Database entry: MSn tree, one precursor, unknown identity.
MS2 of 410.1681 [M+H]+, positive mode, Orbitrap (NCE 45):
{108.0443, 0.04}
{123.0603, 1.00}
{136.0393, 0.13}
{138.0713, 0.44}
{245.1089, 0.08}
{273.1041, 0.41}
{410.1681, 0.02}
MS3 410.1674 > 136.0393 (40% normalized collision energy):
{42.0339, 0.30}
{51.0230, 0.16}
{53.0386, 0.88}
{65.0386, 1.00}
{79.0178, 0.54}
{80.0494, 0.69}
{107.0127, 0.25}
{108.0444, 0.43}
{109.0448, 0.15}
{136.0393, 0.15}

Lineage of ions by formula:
C23H22F2N3O2+ -(C16H16F2N2)-> C7H6NO2+
FORMULA	C23H21F2N3O2
SMILES	Cc1cc(CNC(=O)c2cncc(C(=O)NCc3ccc(F)c(C)c3)c2)ccc1F
